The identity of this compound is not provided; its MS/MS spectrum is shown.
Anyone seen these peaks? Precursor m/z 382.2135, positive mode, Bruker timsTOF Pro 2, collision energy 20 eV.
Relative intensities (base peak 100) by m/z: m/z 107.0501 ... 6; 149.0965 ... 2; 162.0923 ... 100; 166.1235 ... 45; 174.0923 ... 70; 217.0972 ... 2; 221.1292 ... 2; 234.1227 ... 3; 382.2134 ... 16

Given [M+H]+, one obtains M = 382.2135 - 1.0073 = 381.2062 Da.
Mass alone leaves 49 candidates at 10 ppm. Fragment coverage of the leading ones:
C15H27N9OS +0.8 ppm, 99%
C22H27N3O3 +2.6 ppm, 98%
C17H28ClN7O +4.8 ppm, 99%
C16H28N7O2P +5.3 ppm, 99%
C15H24FN9O2 +6.6 ppm, 100%
Fragments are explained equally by C22H27N3O3 and C15H24FN9O2; identified formula C22H27N3O3 (+2.6 ppm, RDBE 11).
Major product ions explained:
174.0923 C11H12NO+, loss of C11H16N2O2
166.1235 C10H16NO+, loss of C12H12N2O2
162.0923 C10H12NO+, loss of C12H16N2O2
107.0501 C7H7O+, loss of C15H21N3O2; hydroxybenzyl
Candidate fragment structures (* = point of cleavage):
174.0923 *Cc1ccc(N2CCCC2=O)cc1
166.1235 *NC(C)CCc1ccc(O)cc1
107.0501 *Cc1ccc(O)cc1
Compound: 3-[4-(4-hydroxyphenyl)butan-2-yl]-1-{[4-(2-oxopyrrolidin-1-yl)phenyl]methyl}urea. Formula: C22H27N3O3. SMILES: CC(CCc1ccc(O)cc1)NC(=O)NCc1ccc(N2CCCC2=O)cc1.
